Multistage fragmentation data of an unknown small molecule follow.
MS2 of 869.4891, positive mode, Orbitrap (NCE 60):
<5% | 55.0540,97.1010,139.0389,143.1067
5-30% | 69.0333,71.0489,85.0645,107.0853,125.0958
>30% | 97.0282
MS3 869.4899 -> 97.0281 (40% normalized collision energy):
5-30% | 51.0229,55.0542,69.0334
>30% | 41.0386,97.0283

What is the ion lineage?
C45H73O16+ -(C40H68O14)-> C5H5O2+
1. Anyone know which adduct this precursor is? [M+H]+
2. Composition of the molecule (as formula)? C45H72O16
3. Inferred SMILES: CC(=O)OC1COC(OC2CCC34CC35CCC3(C)C(C6(C)CCC(C(C)(C)O)O6)C(O)CC3(C)C5CC(OC3OC(CO)C(O)C(O)C3O)C4C2(C)C)C(OC(C)=O)C1O
4. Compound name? Isoastragaloside I
